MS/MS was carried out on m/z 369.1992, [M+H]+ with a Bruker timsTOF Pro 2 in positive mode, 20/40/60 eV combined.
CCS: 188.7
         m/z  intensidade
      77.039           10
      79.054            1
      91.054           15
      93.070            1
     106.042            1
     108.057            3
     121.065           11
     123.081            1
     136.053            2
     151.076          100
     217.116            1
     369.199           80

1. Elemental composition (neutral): C19H26F2N2O3
2. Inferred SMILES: COc1cc(CN2CCC(NC(=O)C3CCC(F)(F)C3)C2)cc(OC)c1
